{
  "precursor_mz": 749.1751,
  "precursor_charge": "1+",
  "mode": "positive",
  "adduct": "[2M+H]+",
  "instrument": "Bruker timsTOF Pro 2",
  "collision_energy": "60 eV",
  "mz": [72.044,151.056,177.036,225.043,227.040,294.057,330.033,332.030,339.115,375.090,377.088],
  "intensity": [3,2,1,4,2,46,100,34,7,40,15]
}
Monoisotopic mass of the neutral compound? 374.0833. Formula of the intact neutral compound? C19H16ClFN2O3. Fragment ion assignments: 375.090 C19H17ClFN2O3+; 330.033 C17H10ClFNO3+; 294.057 C17H9FNO3+; 225.043 C10H10ClN2O2+; 72.044 C3H6NO+. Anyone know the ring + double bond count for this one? 12. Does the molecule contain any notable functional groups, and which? amide, benzene ring, furan, aryl fluoride, aryl chloride. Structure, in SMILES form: C(=O)(c1ccc(Cl)c(NC(=O)c2oc3c(F)cccc3c2C)c1)N(C)C.
